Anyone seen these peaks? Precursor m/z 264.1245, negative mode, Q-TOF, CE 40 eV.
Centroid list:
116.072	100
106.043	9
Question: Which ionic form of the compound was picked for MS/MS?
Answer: [M-H]-
Question: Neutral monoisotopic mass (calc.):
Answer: 265.1314
Question: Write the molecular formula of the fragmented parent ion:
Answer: C14H18NO4-
Question: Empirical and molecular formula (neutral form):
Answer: C14H19NO4
Question: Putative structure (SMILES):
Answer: C(=O)(O)C(NC(=O)Cc1cccc(OC)c1)C(C)C
Question: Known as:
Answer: 2-[2-(3-methoxyphenyl)acetamido]-3-methylbutanoic acid
